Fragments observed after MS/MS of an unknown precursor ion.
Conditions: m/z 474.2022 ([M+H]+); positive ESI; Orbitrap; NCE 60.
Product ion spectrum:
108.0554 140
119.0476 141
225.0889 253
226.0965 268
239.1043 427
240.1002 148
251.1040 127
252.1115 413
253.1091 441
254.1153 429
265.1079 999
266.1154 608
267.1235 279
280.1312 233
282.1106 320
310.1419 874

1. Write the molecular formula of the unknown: C20H27N9O3S
2. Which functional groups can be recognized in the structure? tertiary amine, aniline nitrogen, sulfonamide, piperazine, morpholine, imidazole, pyrimidine
3. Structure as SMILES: c1c(CN2CCN(S(C)(=O)=O)CC2)nc2c(N3CCOCC3)nc(-c3cnc(N)nc3)cn12
